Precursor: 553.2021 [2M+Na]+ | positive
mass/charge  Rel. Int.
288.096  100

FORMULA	C12H15N3O4
INSTRUMENT	Bruker timsTOF Pro 2
COLLISION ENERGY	20 eV
CCS	235.0
